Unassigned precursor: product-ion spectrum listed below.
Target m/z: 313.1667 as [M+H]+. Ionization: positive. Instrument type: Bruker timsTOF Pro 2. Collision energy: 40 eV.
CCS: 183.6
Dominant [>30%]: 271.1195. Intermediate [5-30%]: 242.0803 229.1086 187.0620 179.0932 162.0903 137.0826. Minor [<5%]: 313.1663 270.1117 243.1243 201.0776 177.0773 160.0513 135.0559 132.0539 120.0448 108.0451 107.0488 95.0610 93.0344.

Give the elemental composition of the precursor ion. C17H21N4O2+
Propose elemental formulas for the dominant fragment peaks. 271.1195 C14H15N4O2+, 243.1243 C13H15N4O+, 242.0803 C12H10N4O2+, 229.1086 C12H13N4O+, 179.0932 C8H11N4O+, 137.0826 C6H9N4+
Loss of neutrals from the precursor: C3H6 (propene) to 271.1195
Molecular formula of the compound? C17H20N4O2
Groups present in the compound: benzene ring; pyrimidine
Structure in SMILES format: CCCc1cc(Oc2ccc(OC(C)C)cc2)n2ncnc2n1
Compound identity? 7-[4-(propan-2-yloxy)phenoxy]-5-propyl-[1,2,4]triazolo[1,5-a]pyrimidine
